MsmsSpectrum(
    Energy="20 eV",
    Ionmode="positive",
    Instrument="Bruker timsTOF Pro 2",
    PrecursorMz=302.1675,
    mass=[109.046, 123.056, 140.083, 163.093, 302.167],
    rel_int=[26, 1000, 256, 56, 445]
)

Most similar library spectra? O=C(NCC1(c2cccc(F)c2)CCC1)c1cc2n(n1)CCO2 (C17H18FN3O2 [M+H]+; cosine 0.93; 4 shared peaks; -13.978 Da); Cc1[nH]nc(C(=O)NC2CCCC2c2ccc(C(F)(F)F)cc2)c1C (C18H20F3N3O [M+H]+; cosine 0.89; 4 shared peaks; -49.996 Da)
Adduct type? [M+H]+
What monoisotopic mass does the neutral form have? 301.1590
Which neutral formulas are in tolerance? C17H20FN3O (+3.9 ppm), C20H19N3 (+7.7 ppm), C12H20F5N3 (+8.3 ppm); 21 CHNOPSFCl formulas within 10 ppm
Molecular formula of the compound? C17H20FN3O
Can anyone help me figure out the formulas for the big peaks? 163.093 C11H12F+, 140.083 C6H10N3O+, 123.056 C6H7N2O+
Structure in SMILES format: Cc1[nH]nc(C(=O)NC2CCC(c3cccc(F)c3)C2)c1C
